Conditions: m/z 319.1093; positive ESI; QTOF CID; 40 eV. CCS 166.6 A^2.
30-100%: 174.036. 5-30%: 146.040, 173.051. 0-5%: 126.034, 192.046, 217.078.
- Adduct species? [M+H]+
- Formula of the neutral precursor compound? C16H15FN2O4
- Substance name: 2-[4-(6-fluoroquinoline-8-carbonyl)morpholin-3-yl]acetic acid
- Enter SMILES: O=C(O)CC1COCCN1C(=O)c1cc(F)cc2cccnc12
